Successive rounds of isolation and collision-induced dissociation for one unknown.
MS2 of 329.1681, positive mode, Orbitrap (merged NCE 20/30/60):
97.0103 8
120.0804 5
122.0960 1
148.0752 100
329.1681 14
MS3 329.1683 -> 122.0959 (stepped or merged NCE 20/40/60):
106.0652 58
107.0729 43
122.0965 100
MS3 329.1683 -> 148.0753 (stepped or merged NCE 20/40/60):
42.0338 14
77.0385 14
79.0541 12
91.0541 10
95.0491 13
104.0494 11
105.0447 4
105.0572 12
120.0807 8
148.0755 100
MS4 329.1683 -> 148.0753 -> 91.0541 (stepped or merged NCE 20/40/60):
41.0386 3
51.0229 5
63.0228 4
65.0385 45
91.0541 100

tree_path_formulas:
C19H25N2OS+ -(C11H13NOS)-> C8H12N+
C19H25N2OS+ -(C10H15NS)-> C9H10NO+ -(C2H3NO)-> C7H7+
ADDUCT	[M+H]+
FORMULA	C19H24N2OS
SMILES	CN(C)c1ccc(C(=O)NCC2(c3cccs3)CCCC2)cc1
